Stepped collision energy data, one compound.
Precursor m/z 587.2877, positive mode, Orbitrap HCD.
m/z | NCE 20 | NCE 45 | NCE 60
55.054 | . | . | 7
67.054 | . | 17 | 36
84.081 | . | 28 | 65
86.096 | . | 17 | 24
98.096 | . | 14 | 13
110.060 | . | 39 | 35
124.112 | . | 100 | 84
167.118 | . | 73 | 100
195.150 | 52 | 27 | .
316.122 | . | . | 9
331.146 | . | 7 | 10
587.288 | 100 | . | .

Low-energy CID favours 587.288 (C33H39N4O6+), whereas high-energy CID favours 167.118 (C9H15N2O+).
{"adduct": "[M+H]+", "fragments": "195.150 C11H19N2O+, 167.118 C9H15N2O+, 124.112 C8H14N+, 110.060 C6H8NO+, 98.096 C6H12N+, 86.096 C5H12N+, 84.081 C5H10N+, 67.054 C5H7+", "formula": "C33H38N4O6", "np_class": "Alkaloids; Tryptophan alkaloids; Pyrroloquinoline alkaloids", "name": "irinotecan", "smiles": "C1CCCN(C2CCN(C(=O)Oc3ccc4nc5c(c(CC)c4c3)Cn3c-5cc4c(c3=O)COC(=O)C4(O)CC)CC2)C1"}
